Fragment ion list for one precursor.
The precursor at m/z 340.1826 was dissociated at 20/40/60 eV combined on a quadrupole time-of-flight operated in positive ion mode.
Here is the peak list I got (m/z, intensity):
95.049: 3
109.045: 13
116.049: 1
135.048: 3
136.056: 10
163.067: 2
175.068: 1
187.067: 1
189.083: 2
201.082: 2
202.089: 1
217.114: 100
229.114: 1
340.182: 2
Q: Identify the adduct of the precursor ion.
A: [M+H]+
Q: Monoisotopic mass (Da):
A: 339.1747
Q: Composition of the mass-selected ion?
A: C20H23FN3O+
Q: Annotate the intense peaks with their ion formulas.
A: 217.114 C13H14FN2+, 109.045 C7H6F+
Q: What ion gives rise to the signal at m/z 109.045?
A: C7H6F+
Q: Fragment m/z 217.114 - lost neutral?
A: C7H9NO
Q: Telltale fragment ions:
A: 109.045 = fluorobenzyl
Q: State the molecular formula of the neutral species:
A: C20H22FN3O
Q: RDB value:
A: 11
Q: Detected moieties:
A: amide, benzene ring, imidazole, aryl fluoride, alkyne
Q: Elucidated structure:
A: CC(C)C#CC(=O)N1CC(C)(C)C1c1nccn1-c1ccc(F)cc1
